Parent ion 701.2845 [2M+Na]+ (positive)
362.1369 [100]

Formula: C20H21NO4
Instrument: Bruker timsTOF Pro 2
Collision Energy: 40 eV
Ccs: 271.0
